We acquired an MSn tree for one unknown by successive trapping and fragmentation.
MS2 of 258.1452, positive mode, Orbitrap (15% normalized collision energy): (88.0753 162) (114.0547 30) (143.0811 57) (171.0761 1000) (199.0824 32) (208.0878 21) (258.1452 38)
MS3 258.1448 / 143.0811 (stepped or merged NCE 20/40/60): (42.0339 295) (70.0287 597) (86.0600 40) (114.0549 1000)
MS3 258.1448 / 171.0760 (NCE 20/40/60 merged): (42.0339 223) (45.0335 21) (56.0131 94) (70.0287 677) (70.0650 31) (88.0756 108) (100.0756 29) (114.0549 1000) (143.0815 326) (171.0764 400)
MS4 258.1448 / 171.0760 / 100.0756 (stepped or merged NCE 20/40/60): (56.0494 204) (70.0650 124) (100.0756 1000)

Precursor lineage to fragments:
C11H20N3O4+, minus C5H9NO2 gives C6H11N2O2+
C11H20N3O4+, minus C4H9NO gives C7H11N2O3+, minus C2HNO2 gives C5H10NO+
Give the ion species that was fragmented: [M+H]+. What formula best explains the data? C11H19N3O4. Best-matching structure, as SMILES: N(CC(=O)N1CCOCC1)C(=O)N1CCOCC1.
